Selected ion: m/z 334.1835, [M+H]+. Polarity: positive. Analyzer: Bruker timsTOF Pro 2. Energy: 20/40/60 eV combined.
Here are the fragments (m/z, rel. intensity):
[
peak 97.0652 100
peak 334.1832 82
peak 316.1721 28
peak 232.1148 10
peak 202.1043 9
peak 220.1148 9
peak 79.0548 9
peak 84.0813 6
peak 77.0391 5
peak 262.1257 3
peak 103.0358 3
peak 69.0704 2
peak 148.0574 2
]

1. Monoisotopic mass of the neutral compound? 333.1752
2. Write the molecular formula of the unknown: C16H25F2NO4
3. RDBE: 4
4. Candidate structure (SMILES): CC1(C)CN(C(=O)C(F)(F)C2(O)CCC2)CC2(CCCOC2)O1
